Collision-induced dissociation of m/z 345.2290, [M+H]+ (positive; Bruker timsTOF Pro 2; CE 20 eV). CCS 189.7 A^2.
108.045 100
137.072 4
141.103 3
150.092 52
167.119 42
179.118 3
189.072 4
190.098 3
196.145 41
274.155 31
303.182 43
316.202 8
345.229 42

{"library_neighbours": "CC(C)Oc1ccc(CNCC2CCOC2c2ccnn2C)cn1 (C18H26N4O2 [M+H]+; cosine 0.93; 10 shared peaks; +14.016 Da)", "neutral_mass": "344.2212", "formula": "C19H28N4O2", "groups": "secondary amine; pyridine; pyrazole", "smiles": "CC(C)Oc1ccc(CNCC2CCCOC2c2ccnn2C)cn1"}
